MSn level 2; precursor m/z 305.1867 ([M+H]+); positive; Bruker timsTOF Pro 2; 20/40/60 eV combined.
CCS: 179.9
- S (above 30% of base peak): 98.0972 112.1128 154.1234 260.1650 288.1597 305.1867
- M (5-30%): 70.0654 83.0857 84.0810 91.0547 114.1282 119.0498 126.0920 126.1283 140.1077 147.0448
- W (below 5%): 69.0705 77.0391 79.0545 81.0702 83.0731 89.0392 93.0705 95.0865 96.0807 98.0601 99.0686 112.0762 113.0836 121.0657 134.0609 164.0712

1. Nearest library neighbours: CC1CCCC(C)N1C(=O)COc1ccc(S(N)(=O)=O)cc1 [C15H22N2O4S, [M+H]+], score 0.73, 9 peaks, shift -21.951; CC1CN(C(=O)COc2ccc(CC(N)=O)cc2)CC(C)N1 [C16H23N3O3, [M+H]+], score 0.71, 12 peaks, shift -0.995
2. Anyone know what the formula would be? C17H24N2O3
3. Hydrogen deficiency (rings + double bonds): 7
4. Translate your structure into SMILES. CC1CCCN(C(=O)COc2ccc(CC(N)=O)cc2)CC1
